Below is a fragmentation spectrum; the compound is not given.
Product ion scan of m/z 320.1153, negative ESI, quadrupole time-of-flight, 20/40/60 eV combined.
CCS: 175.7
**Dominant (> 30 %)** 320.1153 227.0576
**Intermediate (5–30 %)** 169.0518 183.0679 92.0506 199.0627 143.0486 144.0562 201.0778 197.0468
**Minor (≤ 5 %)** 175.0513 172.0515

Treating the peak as [M-H]- leaves a neutral of 320.1153 + 1.0073 = 321.1226 Da.
Elemental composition C17H15N5O2 (0.0 ppm, RDBE 13), picked from 44 formulas within 10 ppm.
Fragment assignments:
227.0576 C11H7N4O2-, loss of C6H7N
201.0778 C10H9N4O-, loss of C7H5NO
199.0627 C10H7N4O-, loss of C7H7NO
183.0679 C10H7N4-, loss of C7H7NO2
169.0518 C9H5N4-, loss of C8H9NO2
144.0562 C8H6N3-, loss of C9H8N2O2
92.0506 C6H6N-, loss of C11H8N4O2
Hence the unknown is O=C(CNC(=O)c1cccc(-c2ncn[nH]2)c1)Nc1ccccc1, corresponding to C17H15N5O2.
